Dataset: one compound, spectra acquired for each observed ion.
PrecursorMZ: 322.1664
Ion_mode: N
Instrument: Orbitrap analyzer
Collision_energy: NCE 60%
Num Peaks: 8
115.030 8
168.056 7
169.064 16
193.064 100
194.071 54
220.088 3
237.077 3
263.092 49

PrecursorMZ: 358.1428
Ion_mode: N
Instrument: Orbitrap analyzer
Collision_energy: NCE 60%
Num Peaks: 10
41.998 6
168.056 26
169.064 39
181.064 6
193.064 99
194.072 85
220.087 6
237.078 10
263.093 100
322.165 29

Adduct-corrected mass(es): 323.1737 from 322.1664 as [M-H]-; 323.1734 from 358.1428 as [M+Cl]-.
{"formula": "C18H21N5O", "fragments": "from the [M-H]- precursor, 263.092 C15H11N4O-; 194.071 C12H8N3-; 193.064 C12H7N3-; 169.064 C10H7N3-; 115.030 C7H3N2-", "smiles": "CC(CN(C)C)NC(=O)c1cccc2[nH]c(-c3ccncc3)nc12"}
